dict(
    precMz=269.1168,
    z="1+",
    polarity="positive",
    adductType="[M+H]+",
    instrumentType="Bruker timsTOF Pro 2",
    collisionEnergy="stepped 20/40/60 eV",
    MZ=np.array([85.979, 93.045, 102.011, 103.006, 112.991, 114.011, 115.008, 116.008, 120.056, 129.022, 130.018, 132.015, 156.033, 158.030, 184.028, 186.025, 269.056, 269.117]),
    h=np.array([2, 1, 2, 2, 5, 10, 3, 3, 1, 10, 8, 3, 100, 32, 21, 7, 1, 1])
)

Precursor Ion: C12H18ClN4O+
Formula: C12H17ClN4O
Smiles: CC(Nc1ncc(Cl)cn1)C(=O)NC1CCCC1
